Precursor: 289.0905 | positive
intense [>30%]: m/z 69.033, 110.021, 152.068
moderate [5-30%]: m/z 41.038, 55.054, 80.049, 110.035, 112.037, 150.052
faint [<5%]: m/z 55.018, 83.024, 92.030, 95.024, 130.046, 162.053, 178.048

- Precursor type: [M+H]+
- Suggest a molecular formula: C11H11F3N4O2
- Write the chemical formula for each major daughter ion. 152.068 C6H9F3N+; 150.052 C6H7F3N+; 112.037 C3H5F3N+; 110.035 C4H4N3O+; 110.021 C3H3F3N+; 80.049 C5H6N+; 55.054 C4H7+; 41.038 C3H5+
- Putative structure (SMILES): n1c(-c2cocn2)noc1C1CCN(CC(F)(F)F)C1
- Which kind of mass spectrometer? Orbitrap ID-X
- Which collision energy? 60% (normalized)
